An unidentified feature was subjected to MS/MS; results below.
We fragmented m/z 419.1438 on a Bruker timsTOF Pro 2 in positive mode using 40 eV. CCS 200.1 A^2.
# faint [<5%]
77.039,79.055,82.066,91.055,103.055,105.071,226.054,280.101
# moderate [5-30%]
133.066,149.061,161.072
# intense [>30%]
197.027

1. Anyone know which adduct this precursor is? [M+H]+
2. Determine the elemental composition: C21H23FN2O4S
3. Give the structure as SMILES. O=C(Nc1ccc(F)cc1)C1CCN(S(=O)(=O)c2ccc(OC3CC3)cc2)CC1
